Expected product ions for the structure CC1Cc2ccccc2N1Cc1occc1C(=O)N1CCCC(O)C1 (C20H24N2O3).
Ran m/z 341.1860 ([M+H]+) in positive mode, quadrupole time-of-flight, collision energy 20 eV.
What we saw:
{"mz": [102.0922,109.0292,132.0815,208.0975,210.1132,240.1023,341.1871],
 "RelativeIntensity": [3,4,5,46,4,55,100],
 "annotation": ["C5H12NO+","C6H5O2+","C9H10N+","C11H14NO3+","C11H16NO3+","C15H14NO2+","C20H25N2O3+"]}
CCS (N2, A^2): 179.4
